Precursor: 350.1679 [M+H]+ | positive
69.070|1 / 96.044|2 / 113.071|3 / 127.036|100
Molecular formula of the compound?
C18H21F2N3O2
Best-matching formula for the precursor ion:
C18H22F2N3O2+
Note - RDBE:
9
What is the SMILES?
Cc1cc(CNC(=O)N(Cc2cc(F)ccc2F)C2CCCC2)no1
Can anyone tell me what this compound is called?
1-cyclopentyl-1-[(2,5-difluorophenyl)methyl]-3-[(5-methyl-1,2-oxazol-3-yl)methyl]urea
Instrument:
Bruker timsTOF Pro 2
CE:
40 eV
CCS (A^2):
180.8
